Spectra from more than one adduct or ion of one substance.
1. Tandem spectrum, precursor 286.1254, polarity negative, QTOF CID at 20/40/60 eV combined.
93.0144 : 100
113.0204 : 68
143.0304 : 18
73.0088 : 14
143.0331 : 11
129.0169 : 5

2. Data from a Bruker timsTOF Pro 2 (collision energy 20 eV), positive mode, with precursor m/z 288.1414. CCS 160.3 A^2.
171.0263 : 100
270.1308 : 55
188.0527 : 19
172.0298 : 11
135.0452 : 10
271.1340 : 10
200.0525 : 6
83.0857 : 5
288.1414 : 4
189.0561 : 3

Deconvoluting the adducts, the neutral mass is 287.1327 from 286.1254 as [M-H]-, 287.1341 from 288.1414 as [M+H]+.
FORMULA	C14H19F2NO3
FRAGMENTS	from the [M-H]- precursor, 143.0331 C7H5F2O-, 129.0169 C6H3F2O-, 113.0204 C6H3F2-, 93.0144 C6H2F-
SMILES	COc1c(F)ccc(F)c1C(=O)NCCC(O)C(C)C
NAME	3,6-difluoro-N-(3-hydroxy-4-methylpentyl)-2-methoxybenzamide
